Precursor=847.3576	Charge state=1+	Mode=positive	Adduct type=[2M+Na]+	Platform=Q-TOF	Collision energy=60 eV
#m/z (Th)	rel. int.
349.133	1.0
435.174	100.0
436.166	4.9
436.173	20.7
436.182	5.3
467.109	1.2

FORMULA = C18H23F3N6O2
